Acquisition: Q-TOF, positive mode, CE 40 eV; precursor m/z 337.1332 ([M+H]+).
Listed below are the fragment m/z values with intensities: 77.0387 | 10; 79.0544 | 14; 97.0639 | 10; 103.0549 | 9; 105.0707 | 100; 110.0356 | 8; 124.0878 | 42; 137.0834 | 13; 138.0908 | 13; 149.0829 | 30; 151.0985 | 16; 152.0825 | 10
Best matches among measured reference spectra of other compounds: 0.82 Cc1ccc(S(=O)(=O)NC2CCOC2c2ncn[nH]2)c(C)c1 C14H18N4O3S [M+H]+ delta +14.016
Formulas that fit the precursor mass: C15H20N4O3S (+0.9 ppm), C10H15F3N8O2 (-3.2 ppm), C17H21ClN2O3 (+5.5 ppm), C13H19F3N4OS (+8.2 ppm), C11H21F4N2O3P (+9.9 ppm); 64 CHNOPSFCl formulas within 10 ppm
Formula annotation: C15H20N4O3S
What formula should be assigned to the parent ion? C15H21N4O3S+
Give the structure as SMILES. Cc1ccc(C)c(S(=O)(=O)NC2CCOC2c2nc(C)n[nH]2)c1
